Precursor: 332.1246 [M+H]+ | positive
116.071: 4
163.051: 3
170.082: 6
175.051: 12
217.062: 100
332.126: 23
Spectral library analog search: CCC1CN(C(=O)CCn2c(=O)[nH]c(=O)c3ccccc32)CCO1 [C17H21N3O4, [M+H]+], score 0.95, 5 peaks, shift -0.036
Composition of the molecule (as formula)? C16H17N3O5
Peak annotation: 217.062 C11H9N2O3+; 175.051 C9H7N2O2+; 170.082 C8H12NO3+; 116.071 C5H10NO2+
What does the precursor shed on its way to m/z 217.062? C5H9NO2
Translate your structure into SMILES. O=C(O)C1CCN(C(=O)CCn2c(=O)[nH]c(=O)c3ccccc32)C1
MS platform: Bruker timsTOF Pro 2
CE: 20 eV
CCS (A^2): 175.7
